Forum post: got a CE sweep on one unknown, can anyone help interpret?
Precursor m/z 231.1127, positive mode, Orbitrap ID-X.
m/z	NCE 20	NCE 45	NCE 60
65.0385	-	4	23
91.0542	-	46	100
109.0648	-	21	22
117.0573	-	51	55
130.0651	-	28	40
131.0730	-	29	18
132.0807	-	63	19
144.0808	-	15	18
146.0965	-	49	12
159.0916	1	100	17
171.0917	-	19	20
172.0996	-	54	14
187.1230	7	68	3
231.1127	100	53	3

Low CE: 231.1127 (C13H15N2O2+) most intense. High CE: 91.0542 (C7H7+) most intense.
{"adduct": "[M+H]+", "fragments": "187.1230 C12H15N2+, 172.0996 C11H12N2+, 171.0917 C11H11N2+, 159.0916 C10H11N2+, 91.0542 C7H7+", "formula": "C13H14N2O2", "smiles": "CCc1c(C(=O)O)cnn1-c1cccc(C)c1"}
